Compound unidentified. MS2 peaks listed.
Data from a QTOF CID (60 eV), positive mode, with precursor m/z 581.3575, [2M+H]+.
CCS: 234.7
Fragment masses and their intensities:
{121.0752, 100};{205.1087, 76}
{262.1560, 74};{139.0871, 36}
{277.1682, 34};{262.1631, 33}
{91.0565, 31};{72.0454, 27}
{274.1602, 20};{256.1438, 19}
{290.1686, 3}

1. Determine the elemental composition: C15H22N4O2
2. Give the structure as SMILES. CN(C)c1ccnc(C(=O)NCC2CCC3(CNC3)O2)c1
